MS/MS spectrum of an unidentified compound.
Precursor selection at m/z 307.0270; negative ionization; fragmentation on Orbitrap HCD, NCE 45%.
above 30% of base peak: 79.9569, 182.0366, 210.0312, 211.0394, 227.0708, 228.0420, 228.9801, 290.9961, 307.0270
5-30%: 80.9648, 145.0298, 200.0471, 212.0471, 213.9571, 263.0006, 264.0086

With [M-H]- as the ion type, we get M = 307.0270 + 1.0073 = 308.0343.
How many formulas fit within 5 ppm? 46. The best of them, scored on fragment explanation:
C8H13N4O5PS -0.5 ppm, 64%
C9H13ClN4O4S -1.1 ppm, 73%
C12H14F2O3S2 -3.1 ppm, 89%
C8H11ClFN6O2P -3.5 ppm, 69%
C14H12O6S -3.8 ppm, 98%
C14H12O6S explains the most fragment signal, so it is taken as the formula (-3.8 ppm, 9 rings plus double bonds).
Given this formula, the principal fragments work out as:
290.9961 C13H7O6S-, loss of CH4
264.0086 C12H8O5S-, loss of C2H3O
228.9801 C8H5O6S-, loss of benzene (C6H6)
227.0708 C14H11O3-, loss of sulfur trioxide (O3S)
212.0471 C13H8O3-, loss of CH3O3S
211.0394 C13H7O3-, loss of CH4O3S
210.0312 C13H6O3-, loss of CH5O3S
182.0366 C12H6O2-, loss of C2H5O4S
79.9569 O3S-, loss of C14H11O3; SO3 radical anion
What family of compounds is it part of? Benzenoids > Benzene and substituted derivatives > Benzophenones
The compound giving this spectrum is Sulisobenzone, C14H12O6S, SMILES COc1cc(O)c(C(=O)c2ccccc2)cc1S(=O)(=O)O.
